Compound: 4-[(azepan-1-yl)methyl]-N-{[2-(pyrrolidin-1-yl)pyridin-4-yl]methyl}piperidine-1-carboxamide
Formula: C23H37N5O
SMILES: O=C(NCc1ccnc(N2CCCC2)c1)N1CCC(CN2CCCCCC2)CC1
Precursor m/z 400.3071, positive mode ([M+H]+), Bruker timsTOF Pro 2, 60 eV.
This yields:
- minor [<5%]: 112.113 [C7H14N+],120.070 [C7H8N2+],150.067 [C7H8N3O+],162.116 [C10H14N2+]
- intermediate [5-30%]: 98.097 [C6H12N+],202.098 [C11H12N3O+]
- dominant [>30%]: 162.067 [C8H8N3O+],204.114 [C11H14N3O+]
